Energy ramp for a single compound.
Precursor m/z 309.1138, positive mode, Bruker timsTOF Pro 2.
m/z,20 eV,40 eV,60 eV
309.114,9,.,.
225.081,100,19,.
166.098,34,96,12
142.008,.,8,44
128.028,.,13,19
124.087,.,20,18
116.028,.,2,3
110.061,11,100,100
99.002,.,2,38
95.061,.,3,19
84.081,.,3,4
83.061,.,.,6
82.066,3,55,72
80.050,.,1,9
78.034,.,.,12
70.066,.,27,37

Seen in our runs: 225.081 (C9H13N4OS+) tops the low-energy scan, 110.061 (C6H8NO+) tops the high-energy scan.
Identify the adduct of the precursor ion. [M+H]+
What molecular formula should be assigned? C12H16N6O2S
Candidate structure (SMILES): Cc1nc(C2CCCN2CC(=O)Nc2nnc(C)s2)no1
